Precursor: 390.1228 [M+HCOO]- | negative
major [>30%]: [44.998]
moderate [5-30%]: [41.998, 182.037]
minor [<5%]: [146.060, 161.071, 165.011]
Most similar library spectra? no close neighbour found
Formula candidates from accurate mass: C11H19F4N5OS (-0.1 ppm), C18H20ClN3O2 (+0.6 ppm), C12H24FNO7S (-3.3 ppm); 30 CHNOPSFCl formulas within 5 ppm
Top-ranked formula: C18H20ClN3O2
Structure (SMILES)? Cn1nc2c(cc1=O)CC(NC(=O)CCc1cccc(Cl)c1)CC2
Instrument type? Orbitrap ID-X
Collision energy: NCE 60%
